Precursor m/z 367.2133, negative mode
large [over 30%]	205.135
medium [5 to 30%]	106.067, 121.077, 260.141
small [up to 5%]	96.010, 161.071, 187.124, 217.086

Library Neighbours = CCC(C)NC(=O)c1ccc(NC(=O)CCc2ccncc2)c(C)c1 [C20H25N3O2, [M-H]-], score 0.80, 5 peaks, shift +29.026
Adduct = [M-H]-
Neutral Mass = 368.2212
Formula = C21H28N4O2
Rdbe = 10
Smiles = C(CC)N(CC(=O)Nc1ccccc1C)C(=O)Cn1cnc2c1CCCC2
Instrument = Bruker timsTOF Pro 2
Collision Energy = 40 eV
Ccs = 196.3
